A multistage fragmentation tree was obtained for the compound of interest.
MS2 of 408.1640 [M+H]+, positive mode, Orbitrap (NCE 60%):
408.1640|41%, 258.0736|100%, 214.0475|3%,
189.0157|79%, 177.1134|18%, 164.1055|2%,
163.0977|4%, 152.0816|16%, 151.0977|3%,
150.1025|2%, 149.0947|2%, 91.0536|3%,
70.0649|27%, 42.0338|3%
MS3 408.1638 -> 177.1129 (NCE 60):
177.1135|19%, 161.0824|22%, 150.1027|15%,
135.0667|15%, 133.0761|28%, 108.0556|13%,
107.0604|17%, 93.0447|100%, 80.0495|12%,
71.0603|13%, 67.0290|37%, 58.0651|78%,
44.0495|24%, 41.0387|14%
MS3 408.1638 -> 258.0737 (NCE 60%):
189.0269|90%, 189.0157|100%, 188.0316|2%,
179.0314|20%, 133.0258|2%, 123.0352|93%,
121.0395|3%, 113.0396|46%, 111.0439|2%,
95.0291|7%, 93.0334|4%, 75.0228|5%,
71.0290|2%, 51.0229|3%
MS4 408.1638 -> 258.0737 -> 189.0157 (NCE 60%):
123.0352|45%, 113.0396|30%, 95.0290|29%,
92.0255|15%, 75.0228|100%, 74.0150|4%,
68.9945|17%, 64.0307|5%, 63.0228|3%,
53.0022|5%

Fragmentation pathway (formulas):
C19H21F3N5O2+ -(C10H8F3NO2)-> C9H13N4+
C19H21F3N5O2+ -(C7H10N4)-> C12H11F3NO2+ -(C4H7N)-> C8H4F3O2+
{"formula": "C19H20F3N5O2", "smiles": "CC1CN=C2C=C(N3CCN(C(=O)c4cccc(OC(F)(F)F)c4)CC3)N=CN21", "name": "1-{3-METHYL-2H,3H-IMIDAZO[1,2-C]PYRIMIDIN-7-YL}-4-[3-(TRIFLUOROMETHOXY)BENZOYL]PIPERAZINE"}
